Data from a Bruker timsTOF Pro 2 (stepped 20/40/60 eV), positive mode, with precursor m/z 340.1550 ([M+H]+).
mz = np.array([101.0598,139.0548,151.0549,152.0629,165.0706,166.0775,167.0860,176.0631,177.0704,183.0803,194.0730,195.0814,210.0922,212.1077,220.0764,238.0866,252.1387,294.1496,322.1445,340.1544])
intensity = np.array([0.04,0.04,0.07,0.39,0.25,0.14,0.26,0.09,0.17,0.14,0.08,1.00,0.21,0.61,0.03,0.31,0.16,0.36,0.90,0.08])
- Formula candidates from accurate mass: C13H21N7O2S (-0.1 ppm), C20H21NO4 (+2.0 ppm), C18H26FNS2 (-4.0 ppm), C15H21F4NO3 (+5.8 ppm); 46 CHNOPSFCl formulas within 10 ppm
- Molecular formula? C20H21NO4
- Major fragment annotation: 322.1445 C20H20NO3+; 294.1496 C19H20NO2+; 238.0866 C15H12NO2+; 212.1077 C14H14NO+; 195.0814 C14H11O+; 167.0860 C13H11+; 165.0706 C13H9+; 152.0629 C12H8+
- How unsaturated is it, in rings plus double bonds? 11
- 2D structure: CC(C)(CC(=O)Nc1cccc(-c2ccc3c(c2)CCO3)c1)C(=O)O
